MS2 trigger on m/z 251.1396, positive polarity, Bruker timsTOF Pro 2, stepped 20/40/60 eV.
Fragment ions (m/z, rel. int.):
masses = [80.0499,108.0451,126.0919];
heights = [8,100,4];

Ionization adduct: [M+H]+
Formula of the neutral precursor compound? C13H18N2O3
Top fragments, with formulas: 126.0919 C7H12NO+, 108.0451 C6H6NO+, 80.0499 C5H6N+
Notes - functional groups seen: carboxylic acid, amide
Structure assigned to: 3-[N-cyclopropyl-1-(1-methyl-1H-pyrrol-2-yl)formamido]-2-methylpropanoic acid
Proposed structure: CC(CN(C(=O)c1cccn1C)C1CC1)C(=O)O
